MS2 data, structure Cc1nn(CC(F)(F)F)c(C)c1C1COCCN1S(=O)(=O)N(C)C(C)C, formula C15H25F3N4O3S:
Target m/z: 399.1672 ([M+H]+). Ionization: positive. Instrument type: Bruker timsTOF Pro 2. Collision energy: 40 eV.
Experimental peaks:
(78.0006,32)
(84.0444,100)
(136.0430,38)
(180.1136,65)
(191.0790,34)
(205.0866,34)
(221.0953,49)
(399.1667,33)
CCS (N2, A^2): 184.4
